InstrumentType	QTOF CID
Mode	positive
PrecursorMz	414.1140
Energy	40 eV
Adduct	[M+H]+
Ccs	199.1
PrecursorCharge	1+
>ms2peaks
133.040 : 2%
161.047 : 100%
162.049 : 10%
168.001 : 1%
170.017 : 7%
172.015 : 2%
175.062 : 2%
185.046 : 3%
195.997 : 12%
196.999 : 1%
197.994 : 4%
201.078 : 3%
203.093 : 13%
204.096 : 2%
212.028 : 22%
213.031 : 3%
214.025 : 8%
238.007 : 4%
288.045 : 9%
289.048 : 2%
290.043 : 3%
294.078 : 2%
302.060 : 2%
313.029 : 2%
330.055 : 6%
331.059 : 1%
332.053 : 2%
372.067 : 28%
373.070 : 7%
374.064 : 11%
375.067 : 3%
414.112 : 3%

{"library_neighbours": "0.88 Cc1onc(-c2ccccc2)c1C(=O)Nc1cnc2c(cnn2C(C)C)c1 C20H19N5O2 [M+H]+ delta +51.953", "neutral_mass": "413.1055", "formula": "C20H17ClFN5O2", "neutral_losses": "C3H6 (propene) to 372.067", "rdbe": "14", "groups": "amide, benzene ring, pyridine, pyrazole, aryl fluoride, aryl chloride", "smiles": "Cc1onc(-c2c(F)cccc2Cl)c1C(=O)Nc1cnc2c(cnn2C(C)C)c1"}
